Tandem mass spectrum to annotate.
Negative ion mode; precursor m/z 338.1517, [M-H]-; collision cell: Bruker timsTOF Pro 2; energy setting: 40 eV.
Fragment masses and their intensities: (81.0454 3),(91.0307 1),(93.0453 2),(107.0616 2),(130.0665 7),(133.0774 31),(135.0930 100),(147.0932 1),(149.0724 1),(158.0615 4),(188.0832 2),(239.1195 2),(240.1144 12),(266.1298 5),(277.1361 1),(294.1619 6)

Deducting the [M-H]- adduct from the precursor gives 338.1517 + 1.0073 = 339.1590 Da.
Note: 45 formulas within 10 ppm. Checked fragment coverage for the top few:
C10H23FN7O3P +1.7 ppm, 100%
C19H21N3O3 +2.0 ppm, 100%
C13H22N7O2P +5.1 ppm, 100%
C17H18FN7 -5.3 ppm, 97%
C12H18FN9O2 +6.6 ppm, 100%
Tied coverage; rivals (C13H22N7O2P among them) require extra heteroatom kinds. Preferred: C19H21N3O3, +2.0 ppm, RDBE 11.
Observed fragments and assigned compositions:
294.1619 C18H20N3O-, loss of carbon dioxide (CO2)
240.1144 C14H14N3O-, loss of C5H6O2
135.0930 C8H11N2-, loss of C11H9NO3
133.0774 C8H9N2-, loss of C11H11NO3
130.0665 C9H8N-, loss of C10H12N2O3
The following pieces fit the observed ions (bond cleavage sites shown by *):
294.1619 *c1cccc2c1CCN(C(=O)c1cnn3c1CC(C)CC3)C2
135.0930 *c1cnn2c1CC(C)CC2
133.0774 *c1cnn2c1CC(C)CC2
130.0665 *c1cccc2c1CCN(*)C2
Structure: CC1CCn2ncc(C(=O)N3CCc4c(cccc4C(=O)O)C3)c2C1 (C19H21N3O3).
